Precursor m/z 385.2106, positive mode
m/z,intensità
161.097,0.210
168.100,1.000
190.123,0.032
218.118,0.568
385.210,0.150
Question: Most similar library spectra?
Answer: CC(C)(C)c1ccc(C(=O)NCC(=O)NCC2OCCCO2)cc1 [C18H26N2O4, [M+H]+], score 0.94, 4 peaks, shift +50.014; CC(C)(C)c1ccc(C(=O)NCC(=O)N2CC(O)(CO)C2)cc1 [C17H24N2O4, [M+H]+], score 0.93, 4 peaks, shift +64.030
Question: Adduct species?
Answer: [M+H]+
Question: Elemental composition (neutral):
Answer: C20H27F3N2O2
Question: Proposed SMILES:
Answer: c1cc(C(C)(C)C)ccc1C(=O)NCC(=O)N1CCC(C(F)(F)F)C1(C)C
Question: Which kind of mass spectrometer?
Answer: Bruker timsTOF Pro 2
Question: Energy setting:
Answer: 20 eV
Question: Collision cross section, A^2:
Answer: 198.9
